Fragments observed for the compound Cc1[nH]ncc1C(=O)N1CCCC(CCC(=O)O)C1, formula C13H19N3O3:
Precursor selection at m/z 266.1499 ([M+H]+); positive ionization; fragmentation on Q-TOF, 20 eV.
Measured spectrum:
109.0404 ... 100 <C5H5N2O+>, 140.1074 ... 9 <C8H14NO+>, 158.1180 ... 25 <C8H16NO2+>, 266.1504 ... 21 <C13H20N3O3+>
CCS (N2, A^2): 160.2
